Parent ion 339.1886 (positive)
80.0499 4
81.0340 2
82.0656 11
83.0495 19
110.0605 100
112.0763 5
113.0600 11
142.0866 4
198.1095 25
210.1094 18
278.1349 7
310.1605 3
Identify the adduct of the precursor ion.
[M+H]+
Provide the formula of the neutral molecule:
C18H24F2N2O2
Identify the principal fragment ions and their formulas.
278.1349 C16H18F2NO+; 210.1094 C12H14F2N+; 198.1095 C11H14F2N+; 113.0600 C6H9O2+; 112.0763 C6H10NO+; 110.0605 C6H8NO+; 83.0495 C5H7O+; 82.0656 C5H8N+
SMILES:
COCC1(C(=O)N2CCC(c3cccc(F)c3F)CC2)CCNC1
Instrument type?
Bruker timsTOF Pro 2
Which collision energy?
40 eV
Collision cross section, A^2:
184.3
